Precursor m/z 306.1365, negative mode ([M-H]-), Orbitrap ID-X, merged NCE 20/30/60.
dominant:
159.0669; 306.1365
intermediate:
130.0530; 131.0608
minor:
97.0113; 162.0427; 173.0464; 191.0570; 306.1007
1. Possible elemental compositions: C14H26FNOS2 (-0.7 ppm), C17H17N5O (+1.5 ppm), C17H25NS2 (+3.0 ppm), C15H22N3O2P (-3.9 ppm); 11 CHNOPSFCl formulas within 5 ppm
2. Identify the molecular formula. C17H17N5O
3. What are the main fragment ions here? 159.0669 C8H7N4-
4. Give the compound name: N~1~-(3,5-DIMETHYLPHENYL)-2-[3-(2-PYRIDYL)-1H-1,2,4-TRIAZOL-5-YL]ACETAMIDE
5. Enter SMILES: Cc1cc(C)cc(NC(=O)Cc2nc(-c3ccccn3)n[nH]2)c1
